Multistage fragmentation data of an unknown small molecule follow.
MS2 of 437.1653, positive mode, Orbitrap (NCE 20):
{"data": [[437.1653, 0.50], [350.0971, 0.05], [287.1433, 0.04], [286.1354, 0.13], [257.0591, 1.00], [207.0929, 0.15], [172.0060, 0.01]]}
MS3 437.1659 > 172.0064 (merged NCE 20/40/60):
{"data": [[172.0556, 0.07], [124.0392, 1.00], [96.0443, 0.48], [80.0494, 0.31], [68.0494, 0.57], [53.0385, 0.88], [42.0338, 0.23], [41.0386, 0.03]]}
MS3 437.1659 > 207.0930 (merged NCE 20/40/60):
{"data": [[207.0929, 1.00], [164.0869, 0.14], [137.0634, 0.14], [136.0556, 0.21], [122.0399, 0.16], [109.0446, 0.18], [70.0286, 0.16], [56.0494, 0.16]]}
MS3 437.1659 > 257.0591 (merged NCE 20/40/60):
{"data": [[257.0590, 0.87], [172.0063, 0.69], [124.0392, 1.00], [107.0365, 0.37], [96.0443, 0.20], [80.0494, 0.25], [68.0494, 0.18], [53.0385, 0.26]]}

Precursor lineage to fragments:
C20H26FN4O4S+ -(C14H20FN3O)-> C6H6NO3S+
C20H26FN4O4S+ -(C9H14N2O3S)-> C11H12FN2O+
C20H26FN4O4S+ -(C10H13FN2)-> C10H13N2O4S+
1. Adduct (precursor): [M+H]+
2. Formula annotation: C20H25FN4O4S
3. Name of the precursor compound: 4-({5-[4-(4-FLUOROPHENYL)PIPERAZINE-1-CARBONYL]-1-METHYL-1H-PYRROL-3-YL}SULFONYL)MORPHOLINE
4. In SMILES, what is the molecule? Cn1cc(S(=O)(=O)N2CCOCC2)cc1C(=O)N1CCN(c2ccc(F)cc2)CC1
